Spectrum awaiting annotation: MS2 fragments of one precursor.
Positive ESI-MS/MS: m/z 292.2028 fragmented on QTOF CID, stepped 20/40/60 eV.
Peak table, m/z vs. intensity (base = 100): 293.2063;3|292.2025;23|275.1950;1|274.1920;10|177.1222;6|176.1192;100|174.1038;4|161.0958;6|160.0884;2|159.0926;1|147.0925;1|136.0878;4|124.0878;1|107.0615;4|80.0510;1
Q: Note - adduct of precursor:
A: [M+H]+
Q: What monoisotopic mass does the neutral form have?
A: 291.1947
Q: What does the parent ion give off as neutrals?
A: H2O (water) to 274.1920
Q: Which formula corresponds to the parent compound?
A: C16H25N3O2
Q: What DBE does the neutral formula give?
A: 6
Q: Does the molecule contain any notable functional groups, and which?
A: alcohol; aniline nitrogen; pyrrolidine; pyrimidine
Q: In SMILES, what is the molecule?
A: C1(C)(O)CCOCC1C1CCCN1c1ncc(C)c(C)n1
Q: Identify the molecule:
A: 3-[1-(4,5-dimethylpyrimidin-2-yl)pyrrolidin-2-yl]-4-methyloxan-4-ol
